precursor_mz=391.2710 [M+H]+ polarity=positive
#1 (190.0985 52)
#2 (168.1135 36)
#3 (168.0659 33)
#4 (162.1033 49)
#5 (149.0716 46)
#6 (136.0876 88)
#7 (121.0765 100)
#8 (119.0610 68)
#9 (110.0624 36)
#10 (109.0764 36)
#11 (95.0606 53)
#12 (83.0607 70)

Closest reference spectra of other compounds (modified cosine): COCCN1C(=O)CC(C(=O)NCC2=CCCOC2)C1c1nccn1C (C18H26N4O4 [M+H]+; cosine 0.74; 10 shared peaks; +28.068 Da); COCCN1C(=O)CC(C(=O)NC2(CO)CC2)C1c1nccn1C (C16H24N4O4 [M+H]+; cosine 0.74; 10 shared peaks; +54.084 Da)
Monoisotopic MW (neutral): 390.2631
Formula: C21H34N4O3
Functional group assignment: amide, lactam, methoxy, imidazole
Compound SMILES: COCCN1C(=O)CC(C(=O)N(C)C2CCC(C)(C)CC2)C1c1nccn1C
Instrument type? Bruker timsTOF Pro 2
CE: 60 eV
Collision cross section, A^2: 199.9
